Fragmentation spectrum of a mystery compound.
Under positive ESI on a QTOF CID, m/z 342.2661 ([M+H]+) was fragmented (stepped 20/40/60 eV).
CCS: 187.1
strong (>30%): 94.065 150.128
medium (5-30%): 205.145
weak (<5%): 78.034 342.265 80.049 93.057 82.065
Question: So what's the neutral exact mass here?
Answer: 341.2579
Question: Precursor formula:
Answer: C20H32N5+
Question: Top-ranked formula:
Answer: C20H31N5
Question: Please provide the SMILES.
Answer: CC(C)CCn1cccc1CN1CCCC(c2nnc3n2CCC3)C1
Question: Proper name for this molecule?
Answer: 1-{[1-(3-methylbutyl)-1H-pyrrol-2-yl]methyl}-3-{5H,6H,7H-pyrrolo[2,1-c][1,2,4]triazol-3-yl}piperidine
